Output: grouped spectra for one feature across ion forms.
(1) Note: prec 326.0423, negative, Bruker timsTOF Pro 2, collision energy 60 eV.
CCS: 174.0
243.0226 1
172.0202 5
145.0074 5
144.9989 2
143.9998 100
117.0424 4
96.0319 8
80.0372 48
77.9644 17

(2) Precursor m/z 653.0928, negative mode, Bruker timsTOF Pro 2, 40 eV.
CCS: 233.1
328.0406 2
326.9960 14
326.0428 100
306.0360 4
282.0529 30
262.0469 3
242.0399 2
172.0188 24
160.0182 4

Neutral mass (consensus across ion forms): 327.0496 from 326.0423 as [M-H]-, 327.0500 from 653.0928 as [2M-H]-
Formula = C10H12F3N3O4S
Fragments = from the [2M-H]- precursor, 326.0428 C10H11F3N3O4S-; 282.0529 C9H11F3N3O2S-; 172.0188 C5H6N3O2S-; 160.0182 C4H6N3O2S-
Smiles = Cc1[nH]ncc1S(=O)(=O)N1CC(C(=O)O)C(C(F)(F)F)C1
Name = rac-(3R,4R)-1-[(5-methyl-1H-pyrazol-4-yl)sulfonyl]-4-(trifluoromethyl)pyrrolidine-3-carboxylic acid
